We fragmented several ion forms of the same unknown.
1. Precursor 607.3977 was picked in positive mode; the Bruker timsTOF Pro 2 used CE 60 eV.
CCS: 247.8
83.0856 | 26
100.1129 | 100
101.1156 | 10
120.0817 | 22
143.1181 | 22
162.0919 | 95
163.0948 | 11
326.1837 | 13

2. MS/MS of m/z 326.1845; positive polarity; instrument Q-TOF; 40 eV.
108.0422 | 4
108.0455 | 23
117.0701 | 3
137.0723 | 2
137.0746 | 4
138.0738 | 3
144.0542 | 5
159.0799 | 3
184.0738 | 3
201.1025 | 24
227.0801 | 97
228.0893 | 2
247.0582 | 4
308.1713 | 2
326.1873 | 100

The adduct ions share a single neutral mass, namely 303.1952 from 607.3977 as [2M+H]+, 303.1953 from 326.1845 as [M+Na]+.
1. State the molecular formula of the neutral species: C17H25N3O2
2. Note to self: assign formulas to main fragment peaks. from the [M+Na]+ precursor, 227.0801 C11H12N2NaO2+; 201.1025 C12H13N2O+; 184.0738 C10H11NNaO+; 108.0455 C6H6NO+; 108.0422 C4H7NNaO+
3. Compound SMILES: CC(=O)Nc1cccc(C(C)NC(=O)NC2CCCCC2)c1
4. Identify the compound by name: N-(3-{1-[(cyclohexylcarbamoyl)amino]ethyl}phenyl)acetamide
